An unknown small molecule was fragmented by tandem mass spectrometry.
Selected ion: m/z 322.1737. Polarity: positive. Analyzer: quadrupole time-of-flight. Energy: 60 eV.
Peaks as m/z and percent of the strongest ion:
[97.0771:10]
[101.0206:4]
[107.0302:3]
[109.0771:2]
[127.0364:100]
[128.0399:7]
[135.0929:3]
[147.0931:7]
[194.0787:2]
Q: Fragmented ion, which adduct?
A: [M+H]+
Q: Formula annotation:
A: C17H21F2N3O
Q: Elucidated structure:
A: COC1CC(c2nc(C)c(C)[nH]2)N(Cc2cc(F)ccc2F)C1
